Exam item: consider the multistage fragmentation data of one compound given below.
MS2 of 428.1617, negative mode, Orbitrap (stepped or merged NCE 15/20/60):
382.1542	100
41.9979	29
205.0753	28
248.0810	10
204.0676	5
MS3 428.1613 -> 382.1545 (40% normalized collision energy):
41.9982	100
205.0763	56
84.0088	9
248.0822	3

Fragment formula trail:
C25H22N3O4- -(CH2O2)-> C24H20N3O2-
Adduct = [M+HCOO]-
Formula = C24H21N3O2
Smiles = O=C(NC(CO)Cc1ccccc1)c1cc(-c2ccncc2)nc2ccccc12
